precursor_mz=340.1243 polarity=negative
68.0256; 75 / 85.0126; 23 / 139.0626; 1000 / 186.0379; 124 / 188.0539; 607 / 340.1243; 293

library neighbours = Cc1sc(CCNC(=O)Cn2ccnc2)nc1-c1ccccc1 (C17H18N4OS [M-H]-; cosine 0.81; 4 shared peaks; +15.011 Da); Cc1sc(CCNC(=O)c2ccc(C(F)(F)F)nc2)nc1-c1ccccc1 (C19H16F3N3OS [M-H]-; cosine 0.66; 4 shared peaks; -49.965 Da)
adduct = [M-H]-
candidate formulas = C17H19N5OS (+1.6 ppm), C14H17F6N3 (-3.2 ppm), C22H16FN3 (-3.7 ppm), C15H29Cl2NOS (-9.1 ppm), C14H20ClF4N3 (+9.9 ppm); 54 CHNOPSFCl formulas within 10 ppm
formula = C17H19N5OS
fragments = 188.0539 C11H10NS-, 186.0379 C11H8NS-, 139.0626 C5H7N4O-
rdbe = 11
groups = amide; benzene ring; thiazole
name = N-[2-(5-methyl-4-phenyl-1,3-thiazol-2-yl)ethyl]-2-(1H-1,2,4-triazol-1-yl)propanamide
smiles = c1(-c2nc(CCNC(=O)C(C)n3cncn3)sc2C)ccccc1
instrument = Bruker timsTOF Pro 2
collision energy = stepped 20/40/60 eV
ccs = 188.1
